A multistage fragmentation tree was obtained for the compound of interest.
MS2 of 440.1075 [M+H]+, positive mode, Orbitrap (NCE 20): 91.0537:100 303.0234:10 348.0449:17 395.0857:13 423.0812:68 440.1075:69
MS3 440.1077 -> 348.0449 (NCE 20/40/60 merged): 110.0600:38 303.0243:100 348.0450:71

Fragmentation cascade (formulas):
C21H23BrN5O+ -(C7H8)-> C14H15BrN5O+
Elemental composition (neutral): C21H22BrN5O
SMILES: NC(=O)C1CCN(c2nnc(-c3cccc(Br)c3)n2Cc2ccccc2)CC1
